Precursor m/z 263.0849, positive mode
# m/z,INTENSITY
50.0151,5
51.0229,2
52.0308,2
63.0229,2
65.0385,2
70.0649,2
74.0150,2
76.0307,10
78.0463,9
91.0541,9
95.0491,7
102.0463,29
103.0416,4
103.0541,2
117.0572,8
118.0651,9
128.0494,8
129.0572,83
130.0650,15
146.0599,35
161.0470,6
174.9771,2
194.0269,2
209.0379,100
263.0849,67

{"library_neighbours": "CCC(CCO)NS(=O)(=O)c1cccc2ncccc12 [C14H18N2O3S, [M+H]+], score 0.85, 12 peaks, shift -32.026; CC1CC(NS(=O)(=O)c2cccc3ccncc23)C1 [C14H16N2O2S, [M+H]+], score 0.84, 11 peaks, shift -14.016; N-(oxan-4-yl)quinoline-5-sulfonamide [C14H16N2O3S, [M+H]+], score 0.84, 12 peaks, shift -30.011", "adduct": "[M+H]+", "formula": "C13H14N2O2S", "precursor_ion": "C13H15N2O2S+", "smiles": "O=S(=O)(NCC1CC1)c1ccc2ncccc2c1", "instrument": "Orbitrap ID-X, MSn scans merged into one pseudo-MS2", "collision_energy": "NCE 20/40/45/60 merged"}
